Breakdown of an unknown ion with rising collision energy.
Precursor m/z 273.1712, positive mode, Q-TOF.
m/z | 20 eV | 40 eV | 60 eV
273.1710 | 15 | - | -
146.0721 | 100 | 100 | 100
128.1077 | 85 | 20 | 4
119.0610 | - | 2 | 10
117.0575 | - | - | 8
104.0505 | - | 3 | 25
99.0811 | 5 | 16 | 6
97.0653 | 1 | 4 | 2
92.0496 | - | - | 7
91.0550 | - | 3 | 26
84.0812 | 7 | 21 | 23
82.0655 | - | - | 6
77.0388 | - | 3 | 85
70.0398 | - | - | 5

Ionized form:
[M+H]+
Annotated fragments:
146.0721 C8H8N3+, 128.1077 C7H14NO+, 99.0811 C6H11O+, 84.0812 C5H10N+, 77.0388 C6H5+
Formula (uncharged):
C15H20N4O
Annotated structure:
c1(-n2cnnc2CNC(C)C2CCCO2)ccccc1
